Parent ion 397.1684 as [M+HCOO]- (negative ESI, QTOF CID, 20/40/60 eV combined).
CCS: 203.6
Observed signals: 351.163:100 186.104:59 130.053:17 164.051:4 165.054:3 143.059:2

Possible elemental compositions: C14H29ClN4O2S (+0.6 ppm), C20H21FN4O (+0.7 ppm), C17H27F3O2S (+5.1 ppm), C15H24N6O2S (+5.8 ppm), C21H30Cl2 (-6.4 ppm); 53 CHNOPSFCl formulas within 10 ppm
Which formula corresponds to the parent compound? C20H21FN4O
List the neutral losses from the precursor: CH2O2 (formic acid from the adduct) to 351.163
Resolved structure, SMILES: Cc1nn(-c2ccccc2)c(C)c1NC(=O)NC(C)c1ccc(F)cc1
